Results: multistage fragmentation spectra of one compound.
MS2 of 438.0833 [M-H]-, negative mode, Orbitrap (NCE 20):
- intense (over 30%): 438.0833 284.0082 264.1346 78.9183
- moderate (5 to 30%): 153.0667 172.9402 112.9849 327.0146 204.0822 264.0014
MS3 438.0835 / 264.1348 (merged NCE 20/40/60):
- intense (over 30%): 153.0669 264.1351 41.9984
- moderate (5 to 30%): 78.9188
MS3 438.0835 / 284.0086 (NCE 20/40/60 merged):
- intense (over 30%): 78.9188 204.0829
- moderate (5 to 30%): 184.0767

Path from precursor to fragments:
C19H22BrFN3O3-, minus C6H4BrF gives C13H18N3O3-
Composition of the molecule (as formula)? C19H23BrFN3O3
Propose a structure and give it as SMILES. CC1CCNC(=O)C1NC(=O)C1CCCCN1C(=O)c1ccc(Br)c(F)c1
